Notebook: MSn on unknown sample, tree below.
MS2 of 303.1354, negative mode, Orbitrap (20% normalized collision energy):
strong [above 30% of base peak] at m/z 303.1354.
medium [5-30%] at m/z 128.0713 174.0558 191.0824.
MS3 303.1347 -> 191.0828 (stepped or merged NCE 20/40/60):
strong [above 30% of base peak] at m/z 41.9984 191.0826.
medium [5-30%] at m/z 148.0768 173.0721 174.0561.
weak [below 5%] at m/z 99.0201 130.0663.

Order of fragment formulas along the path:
C16H19N2O4- -(C6H8O2)-> C10H11N2O2-
adduct	[M-H]-
formula	C16H20N2O4
smiles	Cc1cccc(C(=O)NCC(=O)NCC2(C(=O)O)CCC2)c1
